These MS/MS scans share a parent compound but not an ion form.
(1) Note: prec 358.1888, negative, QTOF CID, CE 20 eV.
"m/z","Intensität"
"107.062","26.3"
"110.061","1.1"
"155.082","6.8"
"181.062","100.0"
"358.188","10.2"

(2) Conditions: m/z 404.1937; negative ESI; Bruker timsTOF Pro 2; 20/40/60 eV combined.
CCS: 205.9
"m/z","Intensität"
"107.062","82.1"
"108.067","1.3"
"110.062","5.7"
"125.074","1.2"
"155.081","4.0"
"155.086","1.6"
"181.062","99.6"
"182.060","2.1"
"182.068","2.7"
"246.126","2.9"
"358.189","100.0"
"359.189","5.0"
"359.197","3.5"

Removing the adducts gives 359.1961 from 358.1888 as [M-H]-, 359.1955 from 404.1937 as [M+HCOO]-.
1. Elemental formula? C18H25N5O3
2. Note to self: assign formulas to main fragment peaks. from the [M+HCOO]- precursor, 359.197 C18H25N5O3-, 358.189 C18H24N5O3-, 155.081 C7H11N2O2-, 110.062 C6H8NO-, 107.062 C6H7N2-
3. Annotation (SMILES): Cc1ccc(NC(=O)NC(c2nc(C(C)C)no2)C2CCOCC2)cn1
